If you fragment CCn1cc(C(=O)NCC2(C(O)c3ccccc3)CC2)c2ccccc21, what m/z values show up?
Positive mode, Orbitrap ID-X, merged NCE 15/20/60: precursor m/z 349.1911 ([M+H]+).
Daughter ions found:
172.0758[100] C11H10NO+|331.1810[48] C22H23N2O+|144.0442[31] C9H6NO+|128.0618[9] C10H8+|144.0804[8] C10H10N+|116.0492[5] C8H6N+|157.0520[4] C10H7NO+|143.0856[3] C11H11+
